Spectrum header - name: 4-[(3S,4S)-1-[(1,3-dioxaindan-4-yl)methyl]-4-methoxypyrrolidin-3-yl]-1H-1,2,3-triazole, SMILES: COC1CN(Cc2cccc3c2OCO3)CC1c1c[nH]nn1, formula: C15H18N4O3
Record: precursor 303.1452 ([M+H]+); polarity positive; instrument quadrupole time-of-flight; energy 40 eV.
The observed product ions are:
135.045:100 C8H7O2+
77.039:11 C6H5+
79.054:8 C6H7+
105.034:5 C7H5O+
Collision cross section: 166.6
